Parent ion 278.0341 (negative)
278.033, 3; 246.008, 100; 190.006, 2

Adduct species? [M-H]-
Possible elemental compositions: C12H10ClN3O3 (+1.1 ppm), C6H13F3N3O2PS (-1.6 ppm), C8H8F3N5OS (+4.3 ppm), C8H16Cl2FNO4 (-9.6 ppm); 44 CHNOPSFCl formulas within 10 ppm
Neutral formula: C12H10ClN3O3
Give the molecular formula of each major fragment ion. 246.008 C11H5ClN3O2-
Neutral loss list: CH4O (methanol) to 246.008
Annotated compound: methyl 4-(3-chlorobenzamido)-1H-pyrazole-3-carboxylate
Canonical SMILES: c1[nH]nc(C(=O)OC)c1NC(=O)c1cccc(Cl)c1
Which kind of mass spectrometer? Bruker timsTOF Pro 2
Collision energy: 20 eV
CCS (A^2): 164.1
